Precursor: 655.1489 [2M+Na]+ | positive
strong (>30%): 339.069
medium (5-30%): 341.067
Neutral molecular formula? C15H13FN4OS
Instrument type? Bruker timsTOF Pro 2
CE: 20 eV
CCS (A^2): 254.5
